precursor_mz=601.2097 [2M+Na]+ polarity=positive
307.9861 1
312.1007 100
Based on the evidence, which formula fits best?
C16H16FNO3
Fragment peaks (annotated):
312.1007 C16H16FNNaO3+
Instrument:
Bruker timsTOF Pro 2
Which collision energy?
40 eV
CCS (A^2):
232.8
